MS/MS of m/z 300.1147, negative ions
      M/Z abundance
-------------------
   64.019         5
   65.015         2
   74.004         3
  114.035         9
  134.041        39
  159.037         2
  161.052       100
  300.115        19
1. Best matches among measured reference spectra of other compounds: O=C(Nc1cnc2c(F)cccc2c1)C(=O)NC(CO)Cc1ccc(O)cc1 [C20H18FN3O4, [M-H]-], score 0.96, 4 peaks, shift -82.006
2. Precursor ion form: [M-H]-
3. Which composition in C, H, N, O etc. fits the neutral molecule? C16H16FN3O2
4. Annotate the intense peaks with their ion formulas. 161.052 C9H6FN2-; 64.019 C4H2N-
5. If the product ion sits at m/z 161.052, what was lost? C7H9NO2
6. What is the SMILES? Fc1cccc2cc(NC(=O)C(C)C3CCC(=O)N3)cnc12
7. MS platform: Orbitrap ID-X, MSn scans merged into one pseudo-MS2
8. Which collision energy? merged NCE 20/30/40/60
